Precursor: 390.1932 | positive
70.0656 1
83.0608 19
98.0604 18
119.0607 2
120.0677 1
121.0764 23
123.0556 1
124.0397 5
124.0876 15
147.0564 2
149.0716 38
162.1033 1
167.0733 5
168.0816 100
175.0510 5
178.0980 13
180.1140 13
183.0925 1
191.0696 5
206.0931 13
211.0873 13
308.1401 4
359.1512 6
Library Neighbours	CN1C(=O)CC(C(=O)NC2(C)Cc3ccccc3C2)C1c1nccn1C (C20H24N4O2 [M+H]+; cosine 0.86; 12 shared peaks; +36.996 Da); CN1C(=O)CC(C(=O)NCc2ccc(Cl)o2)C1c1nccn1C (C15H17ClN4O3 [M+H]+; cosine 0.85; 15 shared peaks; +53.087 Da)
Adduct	[M+H]+
Formula	C22H23N5O2
Smiles	C1C(=O)N(C)C(c2nccn2C)C1C(=O)NCc1ccc(-c2ccncc2)cc1
Instrument	Bruker timsTOF Pro 2
Collision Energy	40 eV
Ccs	207.8
